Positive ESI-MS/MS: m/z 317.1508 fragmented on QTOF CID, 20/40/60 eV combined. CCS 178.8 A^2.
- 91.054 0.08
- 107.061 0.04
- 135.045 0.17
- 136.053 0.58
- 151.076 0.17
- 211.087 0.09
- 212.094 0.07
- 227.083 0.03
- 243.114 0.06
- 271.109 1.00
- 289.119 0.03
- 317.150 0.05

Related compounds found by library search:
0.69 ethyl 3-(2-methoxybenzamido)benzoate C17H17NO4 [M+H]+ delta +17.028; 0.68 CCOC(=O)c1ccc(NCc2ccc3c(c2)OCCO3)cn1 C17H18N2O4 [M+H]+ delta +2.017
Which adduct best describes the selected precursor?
[M+H]+
Possible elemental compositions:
C15H25FN2S2 (-2.5 ppm), C17H20N2O4 (+3.8 ppm), C18H21FN2S (+8.1 ppm); 46 CHNOPSFCl formulas within 10 ppm
Identify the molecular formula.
C17H20N2O4
What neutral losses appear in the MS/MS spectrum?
C2H6O (ethanol) to 271.109
Which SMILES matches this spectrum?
CCOC(=O)c1ccc(NCc2cccc(OC)c2OC)cn1
